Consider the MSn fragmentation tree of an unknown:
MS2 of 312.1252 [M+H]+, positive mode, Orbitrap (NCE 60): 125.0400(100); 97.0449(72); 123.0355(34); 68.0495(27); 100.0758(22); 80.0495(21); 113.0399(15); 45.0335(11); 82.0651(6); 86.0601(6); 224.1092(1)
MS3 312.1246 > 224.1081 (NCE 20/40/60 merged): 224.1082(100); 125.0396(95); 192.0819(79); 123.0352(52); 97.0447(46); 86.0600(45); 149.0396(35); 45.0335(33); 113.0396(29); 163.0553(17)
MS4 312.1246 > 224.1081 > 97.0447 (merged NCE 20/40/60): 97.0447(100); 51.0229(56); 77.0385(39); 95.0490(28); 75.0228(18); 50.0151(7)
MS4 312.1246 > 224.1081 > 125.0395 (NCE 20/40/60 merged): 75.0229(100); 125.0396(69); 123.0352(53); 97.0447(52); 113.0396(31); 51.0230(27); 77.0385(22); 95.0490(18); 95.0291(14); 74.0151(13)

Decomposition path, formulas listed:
C15H19FNO5+ -(C3H4O3)-> C12H15FNO2+ -(C6H9NO2)-> C6H6F+
C15H19FNO5+ -(C3H4O3)-> C12H15FNO2+ -(C5H9NO)-> C7H6FO+
Q: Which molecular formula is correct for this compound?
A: C15H18FNO5
Q: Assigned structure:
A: COC(=O)C1CC(OC)CN1C(=O)COc1ccc(F)cc1
